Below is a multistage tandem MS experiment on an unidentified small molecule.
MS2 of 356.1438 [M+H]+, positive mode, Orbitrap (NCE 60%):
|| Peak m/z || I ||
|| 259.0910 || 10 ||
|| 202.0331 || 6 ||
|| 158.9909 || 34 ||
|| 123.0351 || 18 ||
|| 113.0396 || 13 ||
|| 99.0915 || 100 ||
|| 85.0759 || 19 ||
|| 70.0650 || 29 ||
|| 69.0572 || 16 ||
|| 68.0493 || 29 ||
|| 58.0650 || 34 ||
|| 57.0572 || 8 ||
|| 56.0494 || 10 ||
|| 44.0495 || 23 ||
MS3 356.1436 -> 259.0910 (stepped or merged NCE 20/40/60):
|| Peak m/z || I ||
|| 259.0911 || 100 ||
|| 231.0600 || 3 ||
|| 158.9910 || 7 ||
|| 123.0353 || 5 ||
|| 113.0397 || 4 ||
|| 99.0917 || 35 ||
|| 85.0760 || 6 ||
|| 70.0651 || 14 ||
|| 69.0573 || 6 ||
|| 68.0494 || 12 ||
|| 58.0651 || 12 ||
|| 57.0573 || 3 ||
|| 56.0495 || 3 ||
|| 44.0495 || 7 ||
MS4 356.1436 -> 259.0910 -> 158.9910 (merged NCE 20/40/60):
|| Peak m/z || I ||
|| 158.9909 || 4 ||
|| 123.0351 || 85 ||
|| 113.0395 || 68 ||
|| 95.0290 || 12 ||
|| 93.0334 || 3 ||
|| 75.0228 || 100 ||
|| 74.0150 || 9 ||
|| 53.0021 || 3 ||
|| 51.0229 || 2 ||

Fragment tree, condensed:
C16H23FN3O3S+ -(C5H7NO)-> C11H16FN2O2S+ -(C5H12N2)-> C6H4FO2S+
FORMULA: C16H22FN3O3S
SMILES: O=C(NC1CCC1)N1CCCN(S(=O)(=O)c2ccc(F)cc2)CC1
NAME: N-cyclobutyl-4-(4-fluorobenzenesulfonyl)-1,4-diazepane-1-carboxamide
